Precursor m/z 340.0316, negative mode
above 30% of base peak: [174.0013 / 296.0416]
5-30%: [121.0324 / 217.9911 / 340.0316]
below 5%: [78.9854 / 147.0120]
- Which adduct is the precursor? [M-H]-
- Predicted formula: C14H15NO5S2
- Top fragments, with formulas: 296.0416 C13H14NO3S2-, 217.9911 C10H4NO3S-, 174.0013 C9H4NOS-, 121.0324 C4H9O2S-
- Equivalents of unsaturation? 8
- Translate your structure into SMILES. O=S(=O)(CC(=O)Nc1ccc2sc(C(=O)O)cc2c1)C(C)C
- Instrument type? Orbitrap ID-X
- Energy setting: NCE 15
